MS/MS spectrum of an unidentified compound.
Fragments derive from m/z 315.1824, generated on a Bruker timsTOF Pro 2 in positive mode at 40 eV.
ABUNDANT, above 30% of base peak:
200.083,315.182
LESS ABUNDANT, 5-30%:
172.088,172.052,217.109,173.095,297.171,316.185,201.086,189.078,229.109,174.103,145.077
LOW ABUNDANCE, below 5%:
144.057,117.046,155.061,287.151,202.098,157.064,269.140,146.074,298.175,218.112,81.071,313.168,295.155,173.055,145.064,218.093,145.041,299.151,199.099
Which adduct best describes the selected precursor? [M+H]+
Neutral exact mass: 314.1743
Elemental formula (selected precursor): C17H23N4O2+
Identify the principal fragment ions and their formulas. 200.083 C11H10N3O+; 172.088 C10H10N3+; 172.052 C9H6N3O+
What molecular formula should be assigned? C17H22N4O2
Elucidated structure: CCNc1ncnc2cc(C(=O)NCC3CCCC3O)ccc12
